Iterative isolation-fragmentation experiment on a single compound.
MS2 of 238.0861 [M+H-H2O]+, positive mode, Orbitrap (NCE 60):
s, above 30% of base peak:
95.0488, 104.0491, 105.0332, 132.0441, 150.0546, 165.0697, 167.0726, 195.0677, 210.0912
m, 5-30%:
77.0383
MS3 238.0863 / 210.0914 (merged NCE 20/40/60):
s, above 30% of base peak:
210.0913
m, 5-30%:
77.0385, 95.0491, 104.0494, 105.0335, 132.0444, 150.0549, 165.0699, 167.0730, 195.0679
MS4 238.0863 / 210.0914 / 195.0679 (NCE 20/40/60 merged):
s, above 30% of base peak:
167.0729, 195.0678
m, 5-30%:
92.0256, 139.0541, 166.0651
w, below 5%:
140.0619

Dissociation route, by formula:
C15H12NO2+, minus CO gives C14H12NO+, minus CH3 gives C13H9NO+
Formula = C15H13NO3
Class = Benzophenones
Smiles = C(=O)(c1ccccc1)c1cccc(CC(=O)O)c1N
Name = Amfenac
